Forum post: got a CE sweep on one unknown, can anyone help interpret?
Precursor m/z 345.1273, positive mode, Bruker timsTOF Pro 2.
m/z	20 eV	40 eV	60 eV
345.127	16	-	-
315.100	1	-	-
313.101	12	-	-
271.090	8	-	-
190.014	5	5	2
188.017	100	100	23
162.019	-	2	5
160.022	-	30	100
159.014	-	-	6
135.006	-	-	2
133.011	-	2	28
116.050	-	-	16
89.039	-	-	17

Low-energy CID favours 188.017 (C10H6NOS+), whereas high-energy CID favours 160.022 (C9H6NS+).
{"adduct": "[M+H]+", "formula": "C18H20N2O3S", "smiles": "COC(=O)CC1CCCCN1C(=O)c1ccc(-c2cscn2)cc1", "name": "methyl 2-{1-[4-(1,3-thiazol-4-yl)benzoyl]piperidin-2-yl}acetate"}
